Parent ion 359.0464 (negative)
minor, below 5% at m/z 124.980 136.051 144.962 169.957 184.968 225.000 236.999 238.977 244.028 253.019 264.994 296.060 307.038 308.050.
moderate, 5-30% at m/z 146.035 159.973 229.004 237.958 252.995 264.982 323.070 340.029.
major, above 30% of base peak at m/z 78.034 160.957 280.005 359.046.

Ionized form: [M-H]-. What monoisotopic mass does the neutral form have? 360.0545. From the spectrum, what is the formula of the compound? C17H14Cl2N4O. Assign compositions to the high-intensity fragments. 280.005 C12H8Cl2N3O-; 252.995 C11H7Cl2N2O-; 78.034 C5H4N-. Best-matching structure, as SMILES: Cc1nn(-c2ccc(Cl)c(Cl)c2)c(NC(=O)c2cccnc2)c1C. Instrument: Bruker timsTOF Pro 2. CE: 40 eV. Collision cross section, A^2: 184.3.
